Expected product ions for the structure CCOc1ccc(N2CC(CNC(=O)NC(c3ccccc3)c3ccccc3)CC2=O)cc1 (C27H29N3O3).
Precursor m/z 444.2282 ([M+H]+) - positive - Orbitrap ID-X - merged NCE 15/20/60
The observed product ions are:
intense (over 30%) | 167.0855 [C13H11+]
moderate (5 to 30%) | 152.0620, 165.0700 [C13H9+]
faint (up to 5%) | 166.0779 [C13H10+]
